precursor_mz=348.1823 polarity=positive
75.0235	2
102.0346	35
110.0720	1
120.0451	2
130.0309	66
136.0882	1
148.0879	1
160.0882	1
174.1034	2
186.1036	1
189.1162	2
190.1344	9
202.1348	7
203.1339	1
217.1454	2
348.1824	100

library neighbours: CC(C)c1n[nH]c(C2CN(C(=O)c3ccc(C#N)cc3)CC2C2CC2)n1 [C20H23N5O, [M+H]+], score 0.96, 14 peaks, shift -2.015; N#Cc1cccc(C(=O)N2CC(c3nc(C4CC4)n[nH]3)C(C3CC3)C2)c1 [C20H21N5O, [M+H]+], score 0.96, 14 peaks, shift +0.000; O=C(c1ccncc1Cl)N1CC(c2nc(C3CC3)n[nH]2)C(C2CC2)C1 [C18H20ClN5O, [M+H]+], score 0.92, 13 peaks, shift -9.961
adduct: [M+H]+
neutral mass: 347.1746
formula: C20H21N5O
precursor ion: C20H22N5O+
fragments: 202.1348 C12H16N3+; 190.1344 C11H16N3+; 130.0309 C8H4NO+; 102.0346 C7H4N+
rdbe: 13
smiles: N#Cc1ccc(C(=O)N2CC(c3nc(C4CC4)n[nH]3)C(C3CC3)C2)cc1
instrument: Bruker timsTOF Pro 2
collision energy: 20/40/60 eV combined
ccs: 190.1
